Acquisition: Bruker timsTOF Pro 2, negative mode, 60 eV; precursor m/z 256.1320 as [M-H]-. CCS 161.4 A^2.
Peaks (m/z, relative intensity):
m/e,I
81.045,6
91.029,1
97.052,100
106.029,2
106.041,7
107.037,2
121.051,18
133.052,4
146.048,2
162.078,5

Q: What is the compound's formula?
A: C12H15N7
Q: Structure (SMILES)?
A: Cc1cc(NCCc2cc[nH]n2)n2nc(C)nc2n1
